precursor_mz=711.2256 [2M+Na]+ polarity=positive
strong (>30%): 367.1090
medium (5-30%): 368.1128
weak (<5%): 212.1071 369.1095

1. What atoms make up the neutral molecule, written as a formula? C18H20N2O3S
2. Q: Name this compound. N-(2,4-dimethylphenyl)-3-(3-methylfuran-2-carbonyl)-1,3-thiazolidine-4-carboxamide
3. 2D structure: Cc1ccc(NC(=O)C2CSCN2C(=O)c2occc2C)c(C)c1
4. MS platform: Bruker timsTOF Pro 2
5. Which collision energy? 60 eV
6. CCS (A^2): 257.4
